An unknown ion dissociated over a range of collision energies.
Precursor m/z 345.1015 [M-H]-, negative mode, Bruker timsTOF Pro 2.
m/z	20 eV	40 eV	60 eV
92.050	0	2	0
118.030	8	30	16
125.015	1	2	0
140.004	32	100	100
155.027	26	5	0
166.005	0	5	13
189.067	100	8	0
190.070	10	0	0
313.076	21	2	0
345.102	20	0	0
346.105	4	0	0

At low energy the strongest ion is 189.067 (C10H9N2O2-), but at high energy 140.004 (C7H5ClO-) outgrows it.
Fragments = 313.076 C17H14ClN2O2-, 189.067 C10H9N2O2-, 166.005 C8H5ClNO-, 155.027 C8H8ClO-, 140.004 C7H5ClO-, 118.030 C7H4NO-
Formula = C18H19ClN2O3
Smiles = CCNC(=O)c1cccc(NC(=O)Cc2cc(Cl)ccc2OC)c1
Name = 3-[2-(5-chloro-2-methoxyphenyl)acetamido]-N-ethylbenzamide
